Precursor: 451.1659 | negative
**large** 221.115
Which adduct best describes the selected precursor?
[M+Cl]-
Molecular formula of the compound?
C23H24N6O2
Please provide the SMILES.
CC(C)CC(NC(=O)Cc1ccc(-c2ccccc2)cc1)c1nc(-c2ncn[nH]2)no1
Instrument:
Orbitrap ID-X
CE:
merged NCE 20/30/60
